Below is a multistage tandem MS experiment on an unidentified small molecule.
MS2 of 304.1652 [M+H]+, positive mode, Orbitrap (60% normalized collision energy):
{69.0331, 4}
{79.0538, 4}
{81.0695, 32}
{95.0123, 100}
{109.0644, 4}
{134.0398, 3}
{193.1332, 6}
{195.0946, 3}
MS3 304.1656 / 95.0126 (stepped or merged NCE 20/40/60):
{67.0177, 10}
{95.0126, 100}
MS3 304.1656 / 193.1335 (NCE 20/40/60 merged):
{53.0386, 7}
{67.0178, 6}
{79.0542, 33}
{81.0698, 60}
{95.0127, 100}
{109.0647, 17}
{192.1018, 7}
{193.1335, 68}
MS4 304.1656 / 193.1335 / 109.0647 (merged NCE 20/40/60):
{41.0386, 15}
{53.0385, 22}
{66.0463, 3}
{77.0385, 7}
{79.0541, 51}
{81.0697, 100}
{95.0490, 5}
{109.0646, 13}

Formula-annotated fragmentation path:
C16H22N3O3+, minus C11H19N3O gives C5H3O2+
C16H22N3O3+, minus C5H5NO2 gives C11H17N2O+, minus C4H8N2 gives C7H9O+
{"formula": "C16H21N3O3", "name": "N-{1-[3-(PROPAN-2-YL)-1,2,4-OXADIAZOL-5-YL]CYCLOHEXYL}FURAN-3-CARBOXAMIDE", "smiles": "C1(NC(=O)c2ccoc2)(c2nc(C(C)C)no2)CCCCC1"}
